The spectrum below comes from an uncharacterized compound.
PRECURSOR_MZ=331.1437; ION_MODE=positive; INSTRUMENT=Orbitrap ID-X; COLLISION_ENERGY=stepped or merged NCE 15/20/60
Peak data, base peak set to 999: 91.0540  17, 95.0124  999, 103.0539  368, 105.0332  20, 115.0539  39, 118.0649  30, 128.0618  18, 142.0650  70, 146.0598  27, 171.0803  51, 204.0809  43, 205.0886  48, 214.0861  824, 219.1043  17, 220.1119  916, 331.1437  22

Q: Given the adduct [M+H]+, what is the neutral mass? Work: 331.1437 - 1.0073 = 330.1364 Da.
5 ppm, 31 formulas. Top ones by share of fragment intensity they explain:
C11H16F2N8O2 0.0 ppm, 100%
C13H22N4O4S +0.7 ppm, 73%
C21H18N2O2 -1.2 ppm, 100%
C12H20FN6O2P -1.6 ppm, 100%
C18H19FN2O3 -4.7 ppm, 99%
Parsimony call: C21H18N2O2 (-1.2 ppm, RDBE 14) beats C11H16F2N8O2, which covers the fragments equally but needs more heteroatom kinds.
Sub-formulas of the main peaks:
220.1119 C16H14N+, loss of C5H5NO2
214.0861 C13H12NO2+, loss of C8H7N
205.0886 C15H11N+, loss of C6H8NO2
204.0809 C15H10N+, loss of C6H9NO2
142.0650 C10H8N+, loss of C11H11NO2
115.0539 C9H7+, loss of C12H12N2O2
103.0539 C8H7+, loss of C13H12N2O2
95.0124 C5H3O2+, loss of C16H16N2
Parts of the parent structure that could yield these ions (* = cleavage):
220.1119 *CC(c1ccccc1)c1c[nH]c2ccccc12
214.0861 *C(CNC(=O)c1ccco1)c1ccccc1
205.0886 *C(c1ccccc1)c1c[nH]c2ccccc12
204.0809 *C(c1ccccc1)c1c[nH]c2ccccc12
The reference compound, O=C(NCC(c1ccccc1)c1c[nH]c2ccccc12)c1ccco1, has the formula C21H18N2O2.
